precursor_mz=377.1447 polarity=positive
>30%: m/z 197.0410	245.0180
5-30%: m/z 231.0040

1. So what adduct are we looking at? [M+H]+
2. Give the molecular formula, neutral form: C20H25ClN2OS
3. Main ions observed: 245.0180 C14H10ClS+; 231.0040 C13H8ClS+
4. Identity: 1-[5-chloro-2-({2-[(4-methyl-1-piperazinyl)methyl]phenyl}sulfanyl)phenyl]ethanol
5. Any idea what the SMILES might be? CC(O)c1cc(Cl)ccc1Sc1ccccc1CN1CCN(C)CC1
6. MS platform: Orbitrap ID-X
7. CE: 60% (normalized)
